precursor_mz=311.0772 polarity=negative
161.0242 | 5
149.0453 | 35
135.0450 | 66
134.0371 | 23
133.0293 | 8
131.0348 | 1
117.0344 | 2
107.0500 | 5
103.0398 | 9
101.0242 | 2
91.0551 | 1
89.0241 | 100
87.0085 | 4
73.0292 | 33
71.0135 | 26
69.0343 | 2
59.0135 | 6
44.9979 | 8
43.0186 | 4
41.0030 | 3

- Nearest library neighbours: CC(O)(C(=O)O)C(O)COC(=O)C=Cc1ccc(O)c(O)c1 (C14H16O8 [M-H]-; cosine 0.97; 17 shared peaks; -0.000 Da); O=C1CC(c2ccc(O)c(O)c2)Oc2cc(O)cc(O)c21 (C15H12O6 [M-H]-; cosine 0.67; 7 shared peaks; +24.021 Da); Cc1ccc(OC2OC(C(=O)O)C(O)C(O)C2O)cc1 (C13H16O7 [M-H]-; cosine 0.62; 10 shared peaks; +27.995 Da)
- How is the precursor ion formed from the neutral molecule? [M-H]-
- What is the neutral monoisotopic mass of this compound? 312.0845
- What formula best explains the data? C14H16O8
- From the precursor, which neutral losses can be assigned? C9H6O3 (a caffeoyl unit) to 149.0453
- Are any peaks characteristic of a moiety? 59.0135 = acetate or sugar cross-ring ion
- Predicted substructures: carboxylic acid; ester; phenol; alcohol; benzene ring
- Structure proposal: CC(OC(=O)C=Cc1ccc(O)c(O)c1)(C(=O)O)C(O)CO
- Compound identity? (2S,3S)-2-[(E)-3-(3,4-dihydroxyphenyl)prop-2-enoyl]oxy-3,4-dihydroxy-2-methylbutanoic acid
- Instrument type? Orbitrap ID-X
- Collision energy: NCE 60
